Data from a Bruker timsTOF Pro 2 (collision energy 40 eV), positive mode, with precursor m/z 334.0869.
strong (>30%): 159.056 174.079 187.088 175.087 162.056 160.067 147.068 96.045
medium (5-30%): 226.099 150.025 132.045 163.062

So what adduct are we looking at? [M+H]+. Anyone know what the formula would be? C15H15N3O4S. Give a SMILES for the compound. COc1ccc(-n2ccnc2S(=O)(=O)Cc2cc(C)on2)cc1.
